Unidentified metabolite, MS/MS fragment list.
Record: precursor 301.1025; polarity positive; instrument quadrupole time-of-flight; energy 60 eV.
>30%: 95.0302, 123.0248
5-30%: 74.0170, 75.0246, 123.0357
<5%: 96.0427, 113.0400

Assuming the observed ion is [M+H]+, M is 301.1025 - 1.0073 = 300.0952 Da.
Of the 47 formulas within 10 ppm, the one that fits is C13H17FN2O3S (+2.8 ppm, RDBE 6).
MS2 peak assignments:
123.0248 C7H4FO+, loss of C6H14N2O2S
95.0302 C6H4F+, loss of C7H14N2O3S
Here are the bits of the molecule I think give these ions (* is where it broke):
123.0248 *C(=O)c1ccc(F)cc1
95.0302 *c1ccc(F)cc1
The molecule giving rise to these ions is CCNS(=O)(=O)C1CCN(C(=O)c2ccc(F)cc2)C1 (C13H17FN2O3S).
